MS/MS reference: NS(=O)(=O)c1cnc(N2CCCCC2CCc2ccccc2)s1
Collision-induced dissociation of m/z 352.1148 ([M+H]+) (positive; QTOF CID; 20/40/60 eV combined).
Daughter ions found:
352.1159 / 100%
91.0548 / 34%
191.9900 / 32%
117.0702 / 9%
131.0860 / 8%
179.9899 / 8%
115.0549 / 3%
105.0705 / 2%
CCS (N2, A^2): 179.4
